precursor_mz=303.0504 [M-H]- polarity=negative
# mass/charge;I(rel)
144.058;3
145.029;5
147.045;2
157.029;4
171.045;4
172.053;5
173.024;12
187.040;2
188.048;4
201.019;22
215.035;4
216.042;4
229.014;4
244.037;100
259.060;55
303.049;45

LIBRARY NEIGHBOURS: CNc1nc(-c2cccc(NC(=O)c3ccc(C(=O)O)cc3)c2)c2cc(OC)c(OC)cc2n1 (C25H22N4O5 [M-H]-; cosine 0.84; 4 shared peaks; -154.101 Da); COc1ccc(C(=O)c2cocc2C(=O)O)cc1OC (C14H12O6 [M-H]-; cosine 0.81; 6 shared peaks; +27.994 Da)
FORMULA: C15H12O7
FRAGMENTS: 259.060 C14H11O5-; 244.037 C13H8O5-; 201.019 C11H5O4-; 173.024 C10H5O3-; 145.029 C9H5O2-
CLASS: Benzopyrans / 1-benzopyrans
SMILES: c1(=O)c2c(oc3cc(OC)c(O)c(C(=O)O)c13)C=C(C)OC2
NAME: 8-hydroxy-7-methoxy-3-methyl-10-oxo-1H-pyrano[4,3-b]chromene-9-carboxylic acid
INSTRUMENT: Orbitrap ID-X
COLLISION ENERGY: stepped or merged NCE 20/30/60
